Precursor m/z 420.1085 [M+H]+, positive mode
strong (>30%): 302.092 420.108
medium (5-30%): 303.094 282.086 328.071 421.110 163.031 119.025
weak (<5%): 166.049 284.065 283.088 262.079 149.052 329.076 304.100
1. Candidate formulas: C19H13F4N5O2 (+1.6 ppm), C15H18FN3O10 (+8.6 ppm), C13H24ClF5NO4P (-9.4 ppm); 205 CHNOPSFCl formulas within 10 ppm
2. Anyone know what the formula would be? C19H13F4N5O2
3. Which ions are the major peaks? 328.071 C14H10F4N3O2+; 166.049 C6H7F3NO+; 163.031 C8H4FN2O+
4. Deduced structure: N#Cc1ccc(C(=O)N2CCC(c3nc(-c4cccc(F)c4)no3)(C(F)(F)F)C2)[nH]1
5. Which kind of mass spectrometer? Bruker timsTOF Pro 2
6. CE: 20 eV
7. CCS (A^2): 189.0
